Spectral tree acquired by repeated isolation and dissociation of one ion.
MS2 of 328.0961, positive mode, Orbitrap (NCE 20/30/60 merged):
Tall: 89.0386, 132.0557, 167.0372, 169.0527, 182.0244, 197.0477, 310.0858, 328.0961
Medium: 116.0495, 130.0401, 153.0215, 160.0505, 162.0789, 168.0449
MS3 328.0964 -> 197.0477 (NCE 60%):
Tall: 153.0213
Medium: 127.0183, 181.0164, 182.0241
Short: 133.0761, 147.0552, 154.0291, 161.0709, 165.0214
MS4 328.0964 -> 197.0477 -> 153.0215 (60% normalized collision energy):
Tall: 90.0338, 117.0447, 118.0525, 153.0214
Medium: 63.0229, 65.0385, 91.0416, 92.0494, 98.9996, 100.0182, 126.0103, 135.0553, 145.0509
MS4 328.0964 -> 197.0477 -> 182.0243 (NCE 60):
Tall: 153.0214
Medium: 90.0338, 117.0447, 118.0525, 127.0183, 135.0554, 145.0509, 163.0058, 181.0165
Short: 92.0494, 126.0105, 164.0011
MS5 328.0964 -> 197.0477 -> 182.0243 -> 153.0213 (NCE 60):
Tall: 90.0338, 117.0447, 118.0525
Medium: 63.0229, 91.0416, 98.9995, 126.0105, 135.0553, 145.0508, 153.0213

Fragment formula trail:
C16H15ClN5O+ -(C7H5N3)-> C9H10ClN2O+ -(C2H4O)-> C7H6ClN2+
C16H15ClN5O+ -(C7H5N3)-> C9H10ClN2O+ -(CH3)-> C8H7ClN2O+ -(CHO)-> C7H6ClN2+
ADDUCT: [M+H]+
FORMULA: C16H14ClN5O
SMILES: CN(C)c1c(Cl)cccc1NC(=O)c1nnc2ccccc2n1
